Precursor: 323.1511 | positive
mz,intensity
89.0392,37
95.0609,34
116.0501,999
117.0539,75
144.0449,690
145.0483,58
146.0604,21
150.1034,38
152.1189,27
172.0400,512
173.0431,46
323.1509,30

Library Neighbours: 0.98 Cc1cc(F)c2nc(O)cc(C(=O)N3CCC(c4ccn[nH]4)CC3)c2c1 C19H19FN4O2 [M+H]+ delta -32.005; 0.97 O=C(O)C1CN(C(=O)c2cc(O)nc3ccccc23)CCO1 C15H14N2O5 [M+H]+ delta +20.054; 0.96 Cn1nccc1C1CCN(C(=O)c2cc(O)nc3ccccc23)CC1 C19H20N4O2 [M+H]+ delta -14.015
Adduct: [M+H]+
Formula: C18H18N4O2
Fragments: 172.0400 C10H6NO2+; 150.1034 C8H12N3+; 144.0449 C9H6NO+; 116.0501 C8H6N+; 95.0609 C5H7N2+
Smiles: O=C(c1cc(O)nc2ccccc12)N1CCC(c2ccn[nH]2)CC1
Instrument: Bruker timsTOF Pro 2
Collision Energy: 40 eV
Ccs: 179.0
